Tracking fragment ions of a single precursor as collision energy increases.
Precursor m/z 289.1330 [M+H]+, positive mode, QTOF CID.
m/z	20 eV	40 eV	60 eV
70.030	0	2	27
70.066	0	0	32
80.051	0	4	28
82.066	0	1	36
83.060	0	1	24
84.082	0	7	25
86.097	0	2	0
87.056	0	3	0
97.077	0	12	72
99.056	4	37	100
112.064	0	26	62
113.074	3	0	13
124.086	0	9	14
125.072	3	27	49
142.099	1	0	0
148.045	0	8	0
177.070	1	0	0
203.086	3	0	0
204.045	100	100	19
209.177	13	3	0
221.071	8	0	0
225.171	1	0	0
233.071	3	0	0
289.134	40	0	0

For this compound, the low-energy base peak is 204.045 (C6H10N3O3S+) and the high-energy base peak is 99.056 (C4H7N2O+).
1. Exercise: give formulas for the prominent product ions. 204.045 C6H10N3O3S+, 125.072 C6H9N2O+, 124.086 C6H10N3+, 112.064 C5H8N2O+, 99.056 C4H7N2O+, 97.077 C5H9N2+, 84.082 C5H10N+, 83.060 C4H7N2+
2. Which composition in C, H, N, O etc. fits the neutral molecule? C11H20N4O3S
3. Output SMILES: CC1CCCN1S(=O)(=O)N1CC(N2CCNC2=O)C1
